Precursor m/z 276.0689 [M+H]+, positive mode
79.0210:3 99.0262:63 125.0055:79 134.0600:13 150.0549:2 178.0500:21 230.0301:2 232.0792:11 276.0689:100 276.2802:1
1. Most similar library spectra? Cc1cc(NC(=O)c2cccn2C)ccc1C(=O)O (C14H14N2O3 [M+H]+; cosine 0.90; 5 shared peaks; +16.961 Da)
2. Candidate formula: C14H13NO3S
3. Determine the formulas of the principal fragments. 232.0792 C13H14NOS+; 178.0500 C9H8NO3+; 134.0600 C8H8NO+; 125.0055 C6H5OS+; 99.0262 C5H7S+
4. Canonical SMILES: Cc1cc(NC(=O)c2cscc2C)ccc1C(=O)O
5. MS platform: Orbitrap ID-X
6. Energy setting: NCE 20%
